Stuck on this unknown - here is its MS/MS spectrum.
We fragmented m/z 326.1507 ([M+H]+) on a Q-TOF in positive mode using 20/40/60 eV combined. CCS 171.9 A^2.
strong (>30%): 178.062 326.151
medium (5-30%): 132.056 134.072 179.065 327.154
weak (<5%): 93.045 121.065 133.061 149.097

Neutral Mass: 325.1426
Precursor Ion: C18H20N3O3+
Fragments: 178.062 C8H8N3O2+, 134.072 C7H8N3+, 132.056 C7H6N3+
Formula: C18H19N3O3
Rdbe: 11
Groups: ester; methoxy; benzene ring; pyridine; imidazole
Smiles: O(CC(C)c1ccc(OC)cc1)C(=O)c1cnc2c(c1)ncn2C
